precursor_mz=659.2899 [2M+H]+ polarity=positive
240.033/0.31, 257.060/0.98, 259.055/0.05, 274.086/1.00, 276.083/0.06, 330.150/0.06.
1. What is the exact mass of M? 329.1409
2. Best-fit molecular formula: C14H23N3O4S
3. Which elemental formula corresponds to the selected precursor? C28H47N6O8S2+
4. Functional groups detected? methoxy; sulfonamide; urea; benzene ring
5. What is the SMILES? COc1ccc(CCNC(=O)NC(C)(C)C)cc1S(N)(=O)=O
6. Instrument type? Bruker timsTOF Pro 2
7. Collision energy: 40 eV
8. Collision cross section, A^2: 241.3
